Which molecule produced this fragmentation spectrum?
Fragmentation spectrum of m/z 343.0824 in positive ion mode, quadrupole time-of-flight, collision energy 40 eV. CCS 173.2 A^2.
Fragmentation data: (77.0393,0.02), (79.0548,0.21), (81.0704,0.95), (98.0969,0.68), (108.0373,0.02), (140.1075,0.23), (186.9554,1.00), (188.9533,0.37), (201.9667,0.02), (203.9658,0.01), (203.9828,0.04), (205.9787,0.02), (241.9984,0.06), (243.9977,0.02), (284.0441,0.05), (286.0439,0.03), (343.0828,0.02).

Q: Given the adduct [M+H]+, what is the neutral mass? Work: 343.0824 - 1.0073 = 342.0751 Da.
Elemental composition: C15H20BrFN2O, +2.4 ppm, RDBE 6.
Major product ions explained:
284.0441 C13H16BrFN+, loss of C2H5NO
241.9984 C10H10BrFN+, loss of C5H11NO
203.9828 C7H8BrFN+, loss of C8H13NO
186.9554 C7H5BrF+, loss of C8H16N2O
140.1075 C8H14NO+, loss of C7H7BrFN
98.0969 C6H12N+, loss of C9H9BrFNO
81.0704 C6H9+, loss of C9H12BrFN2O
79.0548 C6H7+, loss of C9H14BrFN2O
Putative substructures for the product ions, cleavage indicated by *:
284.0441 *C1CCC(NCc2cc(F)cc(Br)c2)CC1
203.9828 *NCc1cc(F)cc(Br)c1
186.9554 *Cc1cc(F)cc(Br)c1
140.1075 *C1CCC(NC(C)=O)CC1
The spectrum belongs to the C15H20BrFN2O compound CC(=O)NC1CCC(NCc2cc(F)cc(Br)c2)CC1.
